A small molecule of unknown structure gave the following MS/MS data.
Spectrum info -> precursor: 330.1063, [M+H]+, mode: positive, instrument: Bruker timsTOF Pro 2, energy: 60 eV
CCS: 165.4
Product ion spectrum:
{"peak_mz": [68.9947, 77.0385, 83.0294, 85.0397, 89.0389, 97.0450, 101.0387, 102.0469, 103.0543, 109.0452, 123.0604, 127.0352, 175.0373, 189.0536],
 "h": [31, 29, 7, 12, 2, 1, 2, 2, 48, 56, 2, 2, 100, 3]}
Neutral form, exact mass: 329.0987. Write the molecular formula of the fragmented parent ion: C14H15F3N3O3+. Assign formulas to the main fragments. 175.0373 C8H6F3O+, 103.0543 C8H7+, 85.0397 C3H5N2O+, 77.0385 C6H5+, 68.9947 CF3+. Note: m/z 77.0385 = C6H5+. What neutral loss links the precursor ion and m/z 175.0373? C6H9N3O2. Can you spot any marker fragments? 77.0385 = phenyl. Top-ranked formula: C14H14F3N3O3. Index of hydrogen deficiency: 8. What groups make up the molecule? amide; benzene ring; trifluoromethyl. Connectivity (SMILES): Cc1noc(CNC(=O)CCc2ccc(OC(F)(F)F)cc2)n1.
